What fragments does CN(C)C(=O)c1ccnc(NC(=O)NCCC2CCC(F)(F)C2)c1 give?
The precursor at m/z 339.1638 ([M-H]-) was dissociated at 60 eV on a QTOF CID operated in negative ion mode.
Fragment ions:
93.046 100 C5H5N2-
93.050 27 C4H7F2-
94.030 5 C5H4NO-
117.051 6 C6H7F2-
118.040 8 C6H4N3-
120.032 19 C6H4N2O-
121.040 5 C6H5N2O-
134.073 8
135.058 5
136.086 6 C7H10N3-
164.083 92 C8H10N3O-
164.089 13 C7H12F2NO-
Collision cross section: 185.9
